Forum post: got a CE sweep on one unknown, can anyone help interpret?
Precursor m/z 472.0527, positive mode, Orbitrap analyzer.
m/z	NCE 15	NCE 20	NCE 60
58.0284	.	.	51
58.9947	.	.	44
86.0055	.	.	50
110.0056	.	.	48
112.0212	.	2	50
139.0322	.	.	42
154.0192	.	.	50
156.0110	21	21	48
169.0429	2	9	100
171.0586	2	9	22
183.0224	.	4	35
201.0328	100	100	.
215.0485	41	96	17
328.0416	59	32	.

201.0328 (C7H9N2O3S+) rules the low-energy spectrum, and 169.0429 (C7H9N2OS+) rules the high-energy one.
Q: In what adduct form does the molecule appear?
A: [M+H]+
Q: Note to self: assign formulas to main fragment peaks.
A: 328.0416 C12H14N3O4S2+; 215.0485 C8H11N2O3S+; 201.0328 C7H9N2O3S+; 183.0224 C7H7N2O2S+; 171.0586 C7H11N2OS+; 169.0429 C7H9N2OS+; 156.0110 C6H6NO2S+; 139.0322 C6H7N2S+
Q: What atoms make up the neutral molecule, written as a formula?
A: C15H17N7O5S3
Q: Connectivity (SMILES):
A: COC1(NC(=O)CSCC#N)C(=O)N2C(C(=O)O)=C(CSc3nnnn3C)CSC21
Q: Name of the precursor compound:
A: cefmetazole
